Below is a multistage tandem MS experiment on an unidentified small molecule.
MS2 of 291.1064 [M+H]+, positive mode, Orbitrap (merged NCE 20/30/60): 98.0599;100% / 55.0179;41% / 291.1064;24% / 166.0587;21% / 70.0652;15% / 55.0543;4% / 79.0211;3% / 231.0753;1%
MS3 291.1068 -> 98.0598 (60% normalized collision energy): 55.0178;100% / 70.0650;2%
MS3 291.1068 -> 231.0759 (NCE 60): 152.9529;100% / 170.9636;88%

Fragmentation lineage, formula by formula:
C11H14F3N4O2+ -(C6H6F3N3O)-> C5H8NO+
Q: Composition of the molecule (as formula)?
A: C11H13F3N4O2
Q: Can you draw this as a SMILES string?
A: O=C1CCCC(C(=O)Nc2cnn(CC(F)(F)F)c2)N1
